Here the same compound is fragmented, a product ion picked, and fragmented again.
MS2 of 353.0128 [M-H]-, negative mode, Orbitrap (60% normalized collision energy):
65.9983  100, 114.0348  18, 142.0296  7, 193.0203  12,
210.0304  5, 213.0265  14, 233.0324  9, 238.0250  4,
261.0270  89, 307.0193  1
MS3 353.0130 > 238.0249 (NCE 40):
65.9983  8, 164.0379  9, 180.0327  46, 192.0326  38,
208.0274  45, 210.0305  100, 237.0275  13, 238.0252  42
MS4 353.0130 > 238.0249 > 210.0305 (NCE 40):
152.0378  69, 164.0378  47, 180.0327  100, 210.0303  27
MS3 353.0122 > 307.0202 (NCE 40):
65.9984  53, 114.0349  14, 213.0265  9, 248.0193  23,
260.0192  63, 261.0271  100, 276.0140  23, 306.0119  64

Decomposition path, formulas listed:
C13H4F3N4O5- -(CF3NO2)-> C12H4N3O3- -(CO)-> C11H4N3O2-
C13H4F3N4O5- -(NO2)-> C13H4F3N3O3-
Question: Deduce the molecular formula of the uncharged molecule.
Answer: C13H5F3N4O5
Question: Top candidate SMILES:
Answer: N#Cc1c(C(F)(F)F)c([N+](=O)[O-])c(-c2cccc([N+](=O)[O-])c2)[nH]c1=O
Question: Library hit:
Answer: SynuClean-D
